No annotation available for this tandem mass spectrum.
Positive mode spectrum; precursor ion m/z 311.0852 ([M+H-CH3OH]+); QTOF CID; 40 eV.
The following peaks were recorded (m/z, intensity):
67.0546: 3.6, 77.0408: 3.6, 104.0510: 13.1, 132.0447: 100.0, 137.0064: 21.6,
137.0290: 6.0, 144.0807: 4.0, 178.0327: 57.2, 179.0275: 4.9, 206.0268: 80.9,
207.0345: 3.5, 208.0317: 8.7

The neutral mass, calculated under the [M+H-CH3OH]+ assumption, is 311.0852 + 31.0189 = 342.1041 Da.
formula_candidates=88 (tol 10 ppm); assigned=C18H18N2O3S; error=+0.9 ppm; rdbe=11
Main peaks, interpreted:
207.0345 C10H9NO2S+, loss of C7H6N
206.0268 C10H8NO2S+, loss of C7H7N
179.0275 C8H7N2OS+, loss of C9H8O
178.0327 C9H8NOS+, loss of C8H7NO
137.0290 C7H7NS+, loss of C10H8NO2
132.0447 C8H6NO+, loss of C9H9NOS
104.0510 C7H6N+, loss of C10H9NO2S
Pretty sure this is N-[2-(methoxymethyl)phenyl]-4-methyl-2-(5-methylfuran-2-yl)-1,3-thiazole-5-carboxamide, C18H18N2O3S, SMILES C(OC)c1ccccc1NC(=O)c1sc(-c2ccc(C)o2)nc1C.
